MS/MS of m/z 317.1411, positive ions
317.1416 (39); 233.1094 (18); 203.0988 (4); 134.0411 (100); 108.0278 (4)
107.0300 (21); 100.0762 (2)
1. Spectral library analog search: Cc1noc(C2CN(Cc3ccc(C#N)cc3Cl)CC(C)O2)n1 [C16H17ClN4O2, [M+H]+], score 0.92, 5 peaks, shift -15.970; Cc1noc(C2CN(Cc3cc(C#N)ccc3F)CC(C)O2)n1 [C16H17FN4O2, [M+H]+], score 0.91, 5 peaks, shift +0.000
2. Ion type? [M+H]+
3. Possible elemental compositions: C16H17FN4O2 (+0.9 ppm), C8H21FN6O4S (+2.9 ppm), C14H22FN2O3P (-4.4 ppm); 47 CHNOPSFCl formulas within 10 ppm
4. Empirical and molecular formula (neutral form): C16H17FN4O2
5. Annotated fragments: 233.1094 C13H14FN2O+, 203.0988 C12H12FN2+, 134.0411 C8H5FN+, 107.0300 C7H4F+
6. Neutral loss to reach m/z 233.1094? C3H4N2O
7. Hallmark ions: 100.0762 = methylene-morpholinium
8. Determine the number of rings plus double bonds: 10
9. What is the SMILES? c1(C#N)cc(CN2CC(C)OC(c3nc(C)no3)C2)ccc1F
10. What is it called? 2-fluoro-5-{[(2R,6R)-2-methyl-6-(3-methyl-1,2,4-oxadiazol-5-yl)morpholin-4-yl]methyl}benzonitrile
11. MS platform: Bruker timsTOF Pro 2
12. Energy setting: 20/40/60 eV combined
13. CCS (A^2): 183.4
